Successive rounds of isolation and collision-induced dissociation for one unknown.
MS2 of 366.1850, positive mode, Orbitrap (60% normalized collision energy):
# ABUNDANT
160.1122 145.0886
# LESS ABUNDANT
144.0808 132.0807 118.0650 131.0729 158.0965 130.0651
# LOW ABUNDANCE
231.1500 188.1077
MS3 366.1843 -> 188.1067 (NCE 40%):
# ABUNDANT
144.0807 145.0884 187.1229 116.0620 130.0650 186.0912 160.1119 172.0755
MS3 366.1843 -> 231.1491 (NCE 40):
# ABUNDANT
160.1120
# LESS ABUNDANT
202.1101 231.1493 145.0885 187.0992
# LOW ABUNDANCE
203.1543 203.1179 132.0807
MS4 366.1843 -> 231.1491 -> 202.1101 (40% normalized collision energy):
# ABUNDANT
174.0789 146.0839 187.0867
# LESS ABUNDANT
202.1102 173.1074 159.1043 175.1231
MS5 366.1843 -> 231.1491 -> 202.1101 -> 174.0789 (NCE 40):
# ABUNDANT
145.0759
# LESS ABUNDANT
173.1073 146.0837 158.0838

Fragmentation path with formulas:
C18H28N3O3S+ -(C6H14N2O2S)-> C12H14NO+
C18H28N3O3S+ -(C4H9NO2S)-> C14H19N2O+ -(C2H5)-> C12H14N2O+ -(C2H4)-> C10H10N2O+
1. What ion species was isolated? [M+H]+
2. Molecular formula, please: C18H27N3O3S
3. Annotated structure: CN(C)c1ccc(C2(C(=O)NCCN3CCS(=O)(=O)CC3)CC2)cc1
